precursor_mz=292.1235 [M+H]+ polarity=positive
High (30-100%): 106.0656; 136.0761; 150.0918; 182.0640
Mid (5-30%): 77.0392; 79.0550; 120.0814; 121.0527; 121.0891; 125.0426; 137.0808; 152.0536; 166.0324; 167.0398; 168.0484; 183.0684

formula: C13H17N5OS
smiles: COc1c(C)cnc(CSc2nnnn2C2CC2)c1C
instrument: Bruker timsTOF Pro 2
collision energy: 40 eV
ccs: 167.4
